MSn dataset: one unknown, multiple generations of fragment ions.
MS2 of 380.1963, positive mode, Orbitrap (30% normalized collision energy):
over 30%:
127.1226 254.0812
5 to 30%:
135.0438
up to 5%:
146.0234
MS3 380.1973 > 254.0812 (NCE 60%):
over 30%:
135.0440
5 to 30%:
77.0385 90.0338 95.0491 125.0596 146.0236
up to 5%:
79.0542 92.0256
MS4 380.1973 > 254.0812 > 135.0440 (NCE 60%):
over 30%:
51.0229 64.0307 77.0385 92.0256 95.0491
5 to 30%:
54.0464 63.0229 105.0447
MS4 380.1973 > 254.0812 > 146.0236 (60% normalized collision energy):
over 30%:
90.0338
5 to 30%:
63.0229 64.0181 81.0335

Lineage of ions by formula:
C22H26N3O3+ -(C7H14N2)-> C15H12NO3+ -(C7H5NO)-> C8H7O2+
C22H26N3O3+ -(C7H14N2)-> C15H12NO3+ -(C7H8O)-> C8H4NO2+
{"adduct": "[M+H]+", "formula": "C22H25N3O3", "smiles": "COc1ccc(C(=O)Nc2ccccc2C(=O)N2CCN3CCCC3C2)cc1"}
